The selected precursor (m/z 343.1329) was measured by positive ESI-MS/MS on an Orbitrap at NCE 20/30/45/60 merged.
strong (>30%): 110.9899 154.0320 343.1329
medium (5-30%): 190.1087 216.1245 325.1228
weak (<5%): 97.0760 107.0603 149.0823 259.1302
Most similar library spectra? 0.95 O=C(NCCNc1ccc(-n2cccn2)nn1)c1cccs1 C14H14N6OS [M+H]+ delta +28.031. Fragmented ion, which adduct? [M+H]+. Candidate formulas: C10H21Cl2FN8 (+1.7 ppm), C16H18N6OS (-1.9 ppm), C14H27ClO5S (-3.4 ppm), C18H27ClS2 (+4.0 ppm); 37 CHNOPSFCl formulas within 5 ppm. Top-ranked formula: C16H18N6OS. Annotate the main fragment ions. 325.1228 C16H17N6S+; 216.1245 C11H14N5+; 190.1087 C9H12N5+; 154.0320 C7H8NOS+; 110.9899 C5H3OS+. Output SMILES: Cc1cc(C)n(-c2ccc(NCCNC(=O)c3cccs3)nn2)n1.
